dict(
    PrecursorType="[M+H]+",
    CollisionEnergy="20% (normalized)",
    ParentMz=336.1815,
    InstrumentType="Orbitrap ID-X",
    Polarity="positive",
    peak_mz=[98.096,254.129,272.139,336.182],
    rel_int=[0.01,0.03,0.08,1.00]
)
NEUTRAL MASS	335.1746
FORMULA	C19H21N5O
SMILES	CC1CCN(c2nnc(-c3nc(C4CC4)no3)c3ccccc23)CC1
NAME	1-(3-CYCLOPROPYL-1,2,4-OXADIAZOL-5-YL)-4-(4-METHYLPIPERIDIN-1-YL)PHTHALAZINE
